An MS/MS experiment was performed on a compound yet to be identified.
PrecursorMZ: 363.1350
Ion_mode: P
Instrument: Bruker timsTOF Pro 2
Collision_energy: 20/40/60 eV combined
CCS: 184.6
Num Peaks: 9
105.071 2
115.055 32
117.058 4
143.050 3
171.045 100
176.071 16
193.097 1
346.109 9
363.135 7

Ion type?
[M+H]+
Mass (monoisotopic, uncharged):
362.1267
Determine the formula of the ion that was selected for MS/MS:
C21H19N2O4+
Candidate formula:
C21H18N2O4
Top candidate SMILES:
O=C(NCc1cccc(N2CCOC2=O)c1)c1cc2ccccc2cc1O
